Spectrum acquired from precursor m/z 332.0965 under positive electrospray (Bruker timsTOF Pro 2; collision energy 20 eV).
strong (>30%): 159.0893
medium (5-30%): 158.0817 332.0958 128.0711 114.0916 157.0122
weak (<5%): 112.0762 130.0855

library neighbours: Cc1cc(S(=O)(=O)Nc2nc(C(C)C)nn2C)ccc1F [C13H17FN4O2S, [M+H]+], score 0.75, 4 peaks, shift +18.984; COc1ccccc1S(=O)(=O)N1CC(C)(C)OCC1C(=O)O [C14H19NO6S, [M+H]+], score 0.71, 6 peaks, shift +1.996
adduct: [M+H]+
neutral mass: 331.0890
formula: C14H18FNO5S
precursor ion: C14H19FNO5S+
fragments: 159.0893 C7H13NO3+, 158.0817 C7H12NO3+, 157.0122 C7H6FOS+, 128.0711 C6H10NO2+, 114.0916 C6H12NO+, 112.0762 C6H10NO+
rdbe: 6
smiles: Cc1ccc(S(=O)(=O)N2CC(C)(C)OCC2C(=O)O)cc1F
name: 4-(3-fluoro-4-methylbenzenesulfonyl)-6,6-dimethylmorpholine-3-carboxylic acid
